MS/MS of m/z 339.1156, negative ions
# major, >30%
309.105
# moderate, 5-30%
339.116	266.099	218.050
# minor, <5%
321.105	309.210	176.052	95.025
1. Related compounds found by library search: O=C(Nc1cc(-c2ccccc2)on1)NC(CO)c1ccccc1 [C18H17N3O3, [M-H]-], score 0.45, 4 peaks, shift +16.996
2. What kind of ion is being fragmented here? [M-H]-
3. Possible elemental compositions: C19H17FN2O3 (+1.6 ppm), C17H19F3N2S (+2.3 ppm), C13H19F3N2O5 (-5.1 ppm), C12H14F2N8O2 (+6.2 ppm); 70 CHNOPSFCl formulas within 10 ppm
4. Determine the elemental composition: C19H17FN2O3
5. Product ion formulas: 321.105 C19H14FN2O2-, 309.105 C18H14FN2O2-, 218.050 C11H7FN2O2-
6. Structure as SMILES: O=C(Cc1coc(-c2ccc(F)cc2)n1)NC(CO)c1ccccc1
7. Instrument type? Bruker timsTOF Pro 2
8. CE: 20 eV
9. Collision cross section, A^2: 187.8
